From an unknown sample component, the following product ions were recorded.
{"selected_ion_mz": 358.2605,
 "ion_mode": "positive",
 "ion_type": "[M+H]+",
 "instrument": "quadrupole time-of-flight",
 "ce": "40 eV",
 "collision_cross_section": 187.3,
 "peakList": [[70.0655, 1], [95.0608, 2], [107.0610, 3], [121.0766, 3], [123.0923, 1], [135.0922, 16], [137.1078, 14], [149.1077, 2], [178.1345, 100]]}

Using [M+H]+, the arithmetic 358.2605 - 1.0073 gives 357.2532 Da for M.
There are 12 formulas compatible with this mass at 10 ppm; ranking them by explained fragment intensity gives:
C20H31N5O +1.0 ppm, 100%
C17H32FN5O2 -2.2 ppm, 100%
C18H36N3O2P -3.6 ppm, 100%
C17H35N5OS -8.4 ppm, 100%
C19H36ClN3O -4.1 ppm, 13%
Tied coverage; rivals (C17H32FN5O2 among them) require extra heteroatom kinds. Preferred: C20H31N5O, +1.0 ppm, RDBE 8.
Observed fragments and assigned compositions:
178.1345 C10H16N3+, loss of C10H16N2O
137.1078 C8H13N2+, loss of C12H19N3O
135.0922 C8H11N2+, loss of C12H21N3O
121.0766 C7H9N2+, loss of C13H23N3O
107.0610 C6H7N2+, loss of C14H25N3O
Here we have 1-{[(2R,3S)-2-(1-ethyl-1H-pyrazol-4-yl)oxan-3-yl]methyl}-4-(1-methyl-1H-pyrazol-5-yl)piperidine, C20H31N5O, whose SMILES is CCn1cc(C2OCCCC2CN2CCC(c3ccnn3C)CC2)cn1.
